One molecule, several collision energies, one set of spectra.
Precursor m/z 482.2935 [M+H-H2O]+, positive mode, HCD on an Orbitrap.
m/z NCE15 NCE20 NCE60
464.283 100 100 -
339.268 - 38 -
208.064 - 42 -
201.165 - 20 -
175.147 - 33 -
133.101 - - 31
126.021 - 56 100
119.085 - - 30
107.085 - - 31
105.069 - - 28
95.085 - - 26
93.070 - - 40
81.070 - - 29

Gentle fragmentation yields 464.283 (C26H42NO4S+) as the main ion, while stronger fragmentation makes 126.021 (C2H8NO3S+) the main ion.
Q: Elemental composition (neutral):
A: C26H45NO6S
Q: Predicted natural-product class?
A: Terpenoids / Steroids
Q: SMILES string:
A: C1CC(O)CC2CC(O)C3C(CCC4(C)C(C(C)CCC(=O)NCCS(=O)(=O)O)CCC34)C12C
